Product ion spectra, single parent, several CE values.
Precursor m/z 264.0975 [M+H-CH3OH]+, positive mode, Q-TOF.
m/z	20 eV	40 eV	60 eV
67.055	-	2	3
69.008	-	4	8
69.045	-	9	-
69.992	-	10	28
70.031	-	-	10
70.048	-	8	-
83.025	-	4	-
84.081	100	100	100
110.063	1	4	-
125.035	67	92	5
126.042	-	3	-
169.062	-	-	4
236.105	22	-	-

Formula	C13H17N3O5
Smiles	COC(=O)C1CCCCN1C(=O)C(=O)Nc1cc(C)on1
